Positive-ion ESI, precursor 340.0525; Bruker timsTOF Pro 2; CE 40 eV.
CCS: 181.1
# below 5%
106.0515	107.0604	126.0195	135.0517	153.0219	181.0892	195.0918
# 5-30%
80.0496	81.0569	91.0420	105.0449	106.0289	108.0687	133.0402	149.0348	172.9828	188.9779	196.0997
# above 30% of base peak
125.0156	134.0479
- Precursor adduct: [M+H]+
- Neutral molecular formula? C14H14ClN3O3S
- Report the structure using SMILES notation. Cc1ccc(S(=O)(=O)Nc2cccc(NC(N)=O)c2)cc1Cl
